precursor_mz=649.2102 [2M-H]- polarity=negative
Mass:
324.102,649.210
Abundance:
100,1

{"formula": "C14H19N3O4S", "instrument": "Bruker timsTOF Pro 2", "collision_energy": "20 eV", "ccs": "232.9"}
